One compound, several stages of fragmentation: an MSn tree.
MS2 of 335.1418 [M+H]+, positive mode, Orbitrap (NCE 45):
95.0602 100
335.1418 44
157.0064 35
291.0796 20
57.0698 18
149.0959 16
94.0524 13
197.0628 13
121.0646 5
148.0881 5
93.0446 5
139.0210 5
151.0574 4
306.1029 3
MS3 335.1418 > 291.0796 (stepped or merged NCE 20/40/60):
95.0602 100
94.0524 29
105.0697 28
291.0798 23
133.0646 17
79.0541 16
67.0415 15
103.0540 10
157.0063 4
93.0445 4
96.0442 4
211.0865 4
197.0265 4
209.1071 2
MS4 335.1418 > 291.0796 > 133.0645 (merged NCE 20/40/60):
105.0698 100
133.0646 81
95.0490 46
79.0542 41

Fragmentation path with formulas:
C17H23N2O3S+ -(C3H8)-> C14H15N2O3S+
Best-fit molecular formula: C17H22N2O3S. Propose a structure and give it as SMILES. CCOc1ccc(C(C)(C)C)cc1S(=O)(=O)Nc1ccncc1.
